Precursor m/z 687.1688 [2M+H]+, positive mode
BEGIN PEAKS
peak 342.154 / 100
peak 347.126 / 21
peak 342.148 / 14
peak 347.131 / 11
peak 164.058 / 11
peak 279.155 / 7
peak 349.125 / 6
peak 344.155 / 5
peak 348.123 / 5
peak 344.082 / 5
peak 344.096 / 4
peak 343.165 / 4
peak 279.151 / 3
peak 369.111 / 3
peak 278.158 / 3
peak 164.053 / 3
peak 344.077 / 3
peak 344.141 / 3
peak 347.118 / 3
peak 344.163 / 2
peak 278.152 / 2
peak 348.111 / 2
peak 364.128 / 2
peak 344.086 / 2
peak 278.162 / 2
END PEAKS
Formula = C16H13N3O6
Precursor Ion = C32H27N6O12+
Smiles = COc1ccc([N+](=O)[O-])c(C(=O)Nc2ccc3c(c2)oc(=O)n3C)c1
Instrument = Bruker timsTOF Pro 2
Collision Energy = 20 eV
Ccs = 251.2
